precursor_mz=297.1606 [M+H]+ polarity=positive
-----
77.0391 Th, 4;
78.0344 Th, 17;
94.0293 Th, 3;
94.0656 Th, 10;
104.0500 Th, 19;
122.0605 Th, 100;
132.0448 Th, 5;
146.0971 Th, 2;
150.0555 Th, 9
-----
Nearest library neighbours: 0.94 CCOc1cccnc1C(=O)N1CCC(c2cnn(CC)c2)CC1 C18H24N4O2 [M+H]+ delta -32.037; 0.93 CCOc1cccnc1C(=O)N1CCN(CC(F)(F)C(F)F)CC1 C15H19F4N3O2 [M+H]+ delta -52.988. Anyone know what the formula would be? C18H20N2O2. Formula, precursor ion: C18H21N2O2+. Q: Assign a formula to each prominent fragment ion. 150.0555 C8H8NO2+, 132.0448 C8H6NO+, 122.0605 C7H8NO+, 104.0500 C7H6N+, 94.0656 C6H8N+, 78.0344 C5H4N+, 77.0391 C6H5+. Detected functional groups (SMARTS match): amide; benzene ring; pyridine. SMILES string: CCOc1cccnc1C(=O)N1CCc2cc(C)c(C)cc21. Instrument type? Bruker timsTOF Pro 2. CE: 40 eV. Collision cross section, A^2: 169.7.
